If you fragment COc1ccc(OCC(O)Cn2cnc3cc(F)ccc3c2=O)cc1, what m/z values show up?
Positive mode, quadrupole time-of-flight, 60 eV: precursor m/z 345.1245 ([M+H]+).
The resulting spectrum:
- tall: 138.035 / 148.020 [C8H3FNO+] / 150.036 / 165.047 [C8H6FN2O+]
- medium: 77.039 [C6H5+] / 79.054 [C6H7+] / 92.026 [C6H4O+] / 95.029 / 95.049 [C6H7O+] / 103.054 [C8H7+] / 107.049 [C7H7O+] / 110.040 / 120.025 / 122.041 / 147.036 [C8H4FN2+] / 203.063 [C11H8FN2O+]
CCS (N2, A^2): 175.2
